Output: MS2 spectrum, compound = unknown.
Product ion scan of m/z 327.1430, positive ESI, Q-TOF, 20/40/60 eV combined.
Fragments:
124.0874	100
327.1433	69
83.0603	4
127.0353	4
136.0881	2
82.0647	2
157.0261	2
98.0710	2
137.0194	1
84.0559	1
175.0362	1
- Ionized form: [M+H]+
- Anyone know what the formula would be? C15H17F3N4O
- Structure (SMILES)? Cn1c(CNC(CO)c2cc(F)c(F)c(F)c2)nnc1C1CC1
